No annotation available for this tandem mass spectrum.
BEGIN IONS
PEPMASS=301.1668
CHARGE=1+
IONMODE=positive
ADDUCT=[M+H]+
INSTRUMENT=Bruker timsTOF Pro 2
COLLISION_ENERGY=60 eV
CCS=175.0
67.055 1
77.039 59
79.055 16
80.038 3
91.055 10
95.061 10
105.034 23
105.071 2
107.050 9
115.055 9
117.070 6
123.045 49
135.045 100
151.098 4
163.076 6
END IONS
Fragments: 135.045 C8H7O2+; 123.045 C7H7O2+; 115.055 C9H7+; 107.050 C7H7O+; 105.034 C7H5O+; 91.055 C7H7+; 79.055 C6H7+; 77.039 C6H5+
Formula: C16H20N4O2
Groups: aniline nitrogen; benzene ring; pyrimidine
Smiles: CN(C)c1cc(NCc2ccc3c(c2)OCCCO3)ncn1
